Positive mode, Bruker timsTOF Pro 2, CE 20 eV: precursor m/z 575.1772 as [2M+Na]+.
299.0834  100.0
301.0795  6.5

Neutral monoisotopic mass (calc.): 276.0932. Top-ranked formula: C14H16N2O2S. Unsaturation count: 8.
